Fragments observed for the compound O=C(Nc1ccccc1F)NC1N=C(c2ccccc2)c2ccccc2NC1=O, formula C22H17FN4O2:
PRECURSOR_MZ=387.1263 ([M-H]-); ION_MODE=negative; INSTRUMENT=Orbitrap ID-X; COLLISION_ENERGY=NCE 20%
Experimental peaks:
41.9981	2
207.0920	4
223.0869	5
250.0975	100
